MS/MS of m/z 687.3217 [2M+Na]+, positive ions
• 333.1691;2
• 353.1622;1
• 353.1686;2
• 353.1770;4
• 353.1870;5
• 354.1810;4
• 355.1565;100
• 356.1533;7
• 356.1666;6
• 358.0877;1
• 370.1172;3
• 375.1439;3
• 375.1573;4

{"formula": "C17H21FN4O2", "instrument": "Bruker timsTOF Pro 2", "collision_energy": "20 eV", "ccs": "267.3"}
